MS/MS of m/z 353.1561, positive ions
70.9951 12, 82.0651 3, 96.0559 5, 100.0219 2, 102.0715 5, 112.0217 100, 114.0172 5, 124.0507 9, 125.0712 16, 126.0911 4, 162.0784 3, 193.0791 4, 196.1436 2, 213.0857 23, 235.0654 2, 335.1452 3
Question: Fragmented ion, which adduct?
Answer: [M+H]+
Question: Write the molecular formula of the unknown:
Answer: C15H21FN6OS
Question: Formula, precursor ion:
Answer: C15H22FN6OS+
Question: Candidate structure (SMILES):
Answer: c1(CCC(=O)NCC2CC(F)CN2Cc2csc(C)n2)nnc[nH]1
Question: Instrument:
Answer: Bruker timsTOF Pro 2
Question: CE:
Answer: 40 eV
Question: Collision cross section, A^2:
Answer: 180.0
